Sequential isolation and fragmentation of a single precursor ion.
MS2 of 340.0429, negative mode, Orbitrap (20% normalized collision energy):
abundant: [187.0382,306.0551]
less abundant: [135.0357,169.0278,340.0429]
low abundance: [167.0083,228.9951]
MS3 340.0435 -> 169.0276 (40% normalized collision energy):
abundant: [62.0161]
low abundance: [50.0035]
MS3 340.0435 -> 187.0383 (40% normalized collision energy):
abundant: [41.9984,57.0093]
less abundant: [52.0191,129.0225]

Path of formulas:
C13H12ClFN5OS- -(C7H6FNOS)-> C6H6ClN4-
C13H12ClFN5OS- -(C7H4FNS)-> C6H8ClN4O-
- Which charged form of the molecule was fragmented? [M-H]-
- What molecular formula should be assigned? C13H13ClFN5OS
- Which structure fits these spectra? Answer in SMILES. Cc1c(Cl)c(C(=O)NNC(=S)Nc2ccc(F)cc2)nn1C
